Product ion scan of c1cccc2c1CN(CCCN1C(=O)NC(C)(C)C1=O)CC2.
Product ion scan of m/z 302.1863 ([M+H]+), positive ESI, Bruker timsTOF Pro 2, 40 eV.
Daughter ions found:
strong [over 30%]: 113.071 [C5H9N2O+] 141.103 [C7H13N2O+] 169.098 [C8H13N2O2+]. medium [5 to 30%]: 84.045 [C4H6NO+] 126.092 [C7H12NO+] 141.066 [C6H9N2O2+] 198.124 [C9H16N3O2+]. weak [up to 5%]: 70.066 [C4H8N+] 119.086 [C9H11+] 302.187 [C17H24N3O2+].
Collision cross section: 172.3
